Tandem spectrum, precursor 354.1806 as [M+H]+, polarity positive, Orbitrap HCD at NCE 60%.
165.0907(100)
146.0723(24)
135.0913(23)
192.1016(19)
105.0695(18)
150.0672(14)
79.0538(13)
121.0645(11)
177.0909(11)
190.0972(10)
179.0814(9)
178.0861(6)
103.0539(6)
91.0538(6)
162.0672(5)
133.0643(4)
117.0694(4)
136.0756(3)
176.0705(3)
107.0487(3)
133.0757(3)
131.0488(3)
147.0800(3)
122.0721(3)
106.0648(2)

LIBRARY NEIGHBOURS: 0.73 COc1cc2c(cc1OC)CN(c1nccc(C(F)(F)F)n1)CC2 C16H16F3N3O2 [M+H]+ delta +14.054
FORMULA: C20H23N3O3
FRAGMENTS: 192.1016 C11H14NO2+, 165.0907 C10H13O2+, 135.0913 C8H11N2+, 105.0695 C8H9+, 79.0538 C6H7+
DIAGNOSTIC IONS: 121.0645 = methoxybenzyl; 91.0538 = benzyl/tropylium
SMILES: COc1cc2c(cc1OC)CN(C(=O)c1cc3c(nn1)CCCC3)CC2
